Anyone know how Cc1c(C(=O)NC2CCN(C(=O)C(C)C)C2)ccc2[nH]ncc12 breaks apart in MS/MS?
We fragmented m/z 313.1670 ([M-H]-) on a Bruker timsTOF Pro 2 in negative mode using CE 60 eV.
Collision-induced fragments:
- 131.0616 100
- 156.0571 32
- 130.0537 19
- 200.0826 6
- 90.0359 3
CCS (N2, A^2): 189.2
